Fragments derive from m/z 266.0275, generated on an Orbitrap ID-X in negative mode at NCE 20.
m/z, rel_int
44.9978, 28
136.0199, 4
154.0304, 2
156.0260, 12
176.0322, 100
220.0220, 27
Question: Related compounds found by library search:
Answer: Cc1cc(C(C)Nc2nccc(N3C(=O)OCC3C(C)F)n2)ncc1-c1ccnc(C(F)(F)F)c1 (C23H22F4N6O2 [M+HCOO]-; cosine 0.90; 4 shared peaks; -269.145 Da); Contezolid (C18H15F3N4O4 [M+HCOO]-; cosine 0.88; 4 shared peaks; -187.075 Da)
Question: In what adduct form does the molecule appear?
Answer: [M+HCOO]-
Question: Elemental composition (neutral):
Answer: C8H6F3NO3
Question: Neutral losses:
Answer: CH2O2 (formic acid from the adduct) to 220.0220
Question: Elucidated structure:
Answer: O=C(O)c1cccn(CC(F)(F)F)c1=O
Question: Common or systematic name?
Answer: 2-Oxo-1-(2,2,2-trifluoroethyl)-1,2-dihydropyridine-3-carboxylic acid
